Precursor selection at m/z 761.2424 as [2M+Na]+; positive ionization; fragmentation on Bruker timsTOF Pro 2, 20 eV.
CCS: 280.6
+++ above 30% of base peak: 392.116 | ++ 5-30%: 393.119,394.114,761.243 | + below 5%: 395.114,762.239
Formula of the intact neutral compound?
C18H19N5O2S
